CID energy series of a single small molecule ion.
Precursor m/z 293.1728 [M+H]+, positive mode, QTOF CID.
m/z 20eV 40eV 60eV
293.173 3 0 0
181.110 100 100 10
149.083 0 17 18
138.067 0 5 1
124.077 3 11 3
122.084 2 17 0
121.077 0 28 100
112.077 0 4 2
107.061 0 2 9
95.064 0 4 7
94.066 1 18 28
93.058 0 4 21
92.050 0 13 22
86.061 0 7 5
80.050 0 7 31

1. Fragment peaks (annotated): 181.110 C8H13N4O+, 149.083 C7H9N4+, 94.066 C6H8N+, 93.058 C6H7N+, 92.050 C6H6N+, 80.050 C5H6N+
2. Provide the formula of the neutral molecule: C13H20N6O2
3. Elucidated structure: COC1CN(Cc2nc(C(C)C)no2)CC1c1c[nH]nn1
